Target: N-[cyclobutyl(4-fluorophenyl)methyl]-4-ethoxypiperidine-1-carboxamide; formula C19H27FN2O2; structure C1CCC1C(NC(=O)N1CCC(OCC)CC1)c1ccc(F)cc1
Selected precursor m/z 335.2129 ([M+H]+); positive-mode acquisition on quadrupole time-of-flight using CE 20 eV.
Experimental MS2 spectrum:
strong (>30%): 84.0816 [C5H10N+] 130.1232 [C7H16NO+] 156.1024 [C8H14NO2+] 163.0925 [C11H12F+] 173.1288 [C8H17N2O2+]
medium (5-30%): 109.0452 [C7H6F+] 128.0710 [C6H10NO2+] 335.2136 [C19H28FN2O2+]
